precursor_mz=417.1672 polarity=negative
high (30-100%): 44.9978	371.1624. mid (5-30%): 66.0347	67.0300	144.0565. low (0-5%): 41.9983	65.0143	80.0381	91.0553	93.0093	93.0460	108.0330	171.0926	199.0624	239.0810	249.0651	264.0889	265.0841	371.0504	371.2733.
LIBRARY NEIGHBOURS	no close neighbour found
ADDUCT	[M+HCOO]-
NEUTRAL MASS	372.1699
CANDIDATE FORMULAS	C21H28N2S2 (-1.1 ppm), C20H24N2O5 (+1.3 ppm), C21H20N6O (-2.3 ppm), C16H31F2O3PS (-2.6 ppm); 39 CHNOPSFCl formulas within 5 ppm
FORMULA	C21H20N6O
FRAGMENTS	371.1624 C21H19N6O-; 171.0926 C11H11N2-; 144.0565 C8H6N3-; 67.0300 C3H3N2-; 66.0347 C4H4N-
GROUPS	amide; benzene ring; pyridine; imidazole; pyrazole
SMILES	Cc1c(C(=O)NCc2ccc(-n3ccnc3)nc2)cnn1Cc1ccccc1
INSTRUMENT	Orbitrap ID-X, MSn scans merged into one pseudo-MS2
COLLISION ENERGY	stepped or merged NCE 15/20/40/60
